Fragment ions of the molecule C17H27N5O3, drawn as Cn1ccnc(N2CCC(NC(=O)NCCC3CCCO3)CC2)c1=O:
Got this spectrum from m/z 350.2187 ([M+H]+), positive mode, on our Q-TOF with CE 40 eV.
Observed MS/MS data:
79.0543; 24,
81.0701; 121,
97.0648; 64,
99.0805; 31,
111.0558; 41,
116.1076; 230,
126.0667; 35,
138.0667; 999,
163.0869; 31,
164.0825; 297,
175.0868; 39,
177.0912; 20,
190.0986; 81,
192.1139; 933,
235.1198; 663
Ion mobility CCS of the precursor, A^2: 185.2
